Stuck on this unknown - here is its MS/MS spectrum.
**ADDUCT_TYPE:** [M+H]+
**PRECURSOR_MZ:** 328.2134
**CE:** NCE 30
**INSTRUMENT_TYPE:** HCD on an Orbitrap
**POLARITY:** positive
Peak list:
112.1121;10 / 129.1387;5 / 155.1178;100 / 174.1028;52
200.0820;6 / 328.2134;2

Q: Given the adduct [M+H]+, what is the neutral mass? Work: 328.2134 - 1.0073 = 327.2061 Da.
Considering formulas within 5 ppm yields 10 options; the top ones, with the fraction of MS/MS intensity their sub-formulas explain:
C10H27ClFN9 -0.2 ppm, 12%
C18H25N5O +0.7 ppm, 100%
C15H26FN5O2 -2.8 ppm, 66%
C16H30N3O2P -4.4 ppm, 66%
C17H30ClN3O -4.9 ppm, 66%
We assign C18H25N5O, which fits the MS/MS peaks best (+0.7 ppm; RDBE = 9).
Breaking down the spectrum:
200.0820 C11H10N3O+, loss of C7H16N2
174.1028 C10H12N3+, loss of C8H14N2O
155.1178 C8H15N2O+, loss of C10H11N3
129.1387 C7H17N2+, loss of C11H9N3O
112.1121 C7H14N+, loss of C11H12N4O
Result: 1-(1-ethylpiperidin-4-yl)-3-[1-(2-methylphenyl)-1H-pyrazol-5-yl]urea | C18H25N5O | CCN1CCC(NC(=O)Nc2ccnn2-c2ccccc2C)CC1
